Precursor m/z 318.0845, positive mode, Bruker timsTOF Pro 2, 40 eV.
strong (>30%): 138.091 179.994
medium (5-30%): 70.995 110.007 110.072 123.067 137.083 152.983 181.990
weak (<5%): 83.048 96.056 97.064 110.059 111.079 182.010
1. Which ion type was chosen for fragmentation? [M+H]+
2. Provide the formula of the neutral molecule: C14H15N5S2
3. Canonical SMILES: c12nnc(C)n1CCN(Cc1csc(-c3ccsc3)n1)C2
